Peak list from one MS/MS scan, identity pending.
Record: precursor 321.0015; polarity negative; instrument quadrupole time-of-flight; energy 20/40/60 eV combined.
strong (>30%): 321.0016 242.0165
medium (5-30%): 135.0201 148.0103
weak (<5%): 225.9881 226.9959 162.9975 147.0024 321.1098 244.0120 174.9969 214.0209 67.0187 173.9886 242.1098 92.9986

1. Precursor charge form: [M-H]-
2. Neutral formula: C13H10N2O4S2
3. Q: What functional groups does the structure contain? amide; benzene ring; furan; thiazole
4. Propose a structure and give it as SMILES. O=C(Nc1nc2ccc(S(C)(=O)=O)cc2s1)c1ccco1
